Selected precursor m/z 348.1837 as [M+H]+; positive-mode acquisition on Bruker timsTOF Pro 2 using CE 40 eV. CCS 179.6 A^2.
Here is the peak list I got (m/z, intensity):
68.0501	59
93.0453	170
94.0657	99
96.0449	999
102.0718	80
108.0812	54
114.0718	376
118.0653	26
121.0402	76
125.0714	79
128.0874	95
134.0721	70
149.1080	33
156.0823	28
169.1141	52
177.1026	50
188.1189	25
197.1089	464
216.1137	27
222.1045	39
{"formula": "C17H22FN5O2", "smiles": "Cc1cc(CN2CC(F)CC2CN(C)C(=O)c2cnc(C)cn2)on1"}
